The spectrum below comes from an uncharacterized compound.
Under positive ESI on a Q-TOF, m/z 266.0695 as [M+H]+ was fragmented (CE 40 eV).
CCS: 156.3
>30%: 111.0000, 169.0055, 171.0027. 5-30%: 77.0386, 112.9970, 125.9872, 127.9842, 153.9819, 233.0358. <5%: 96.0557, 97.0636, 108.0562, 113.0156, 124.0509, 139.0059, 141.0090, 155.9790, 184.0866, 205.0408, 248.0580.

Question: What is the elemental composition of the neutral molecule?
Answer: C12H12ClN3O2
Question: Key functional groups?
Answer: amide; methoxy; benzene ring; pyrazole; aryl chloride
Question: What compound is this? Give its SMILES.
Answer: Clc1ccc(OC)c(C(=O)Nc2ccn(C)n2)c1
